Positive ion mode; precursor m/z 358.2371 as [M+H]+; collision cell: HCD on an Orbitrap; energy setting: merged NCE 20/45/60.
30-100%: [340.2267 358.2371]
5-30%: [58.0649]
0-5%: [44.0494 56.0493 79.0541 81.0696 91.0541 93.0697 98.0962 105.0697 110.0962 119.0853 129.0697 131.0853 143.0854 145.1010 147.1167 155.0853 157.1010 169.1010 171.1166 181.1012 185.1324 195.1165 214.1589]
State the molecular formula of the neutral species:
C22H31NO3
Compound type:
Prenol lipids
What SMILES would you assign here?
C=C1C2CC3(C1O)C1CC4C5(C)CCC(O)C4(C1N(CC)C5)C3CC2=O
Name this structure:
Songorine
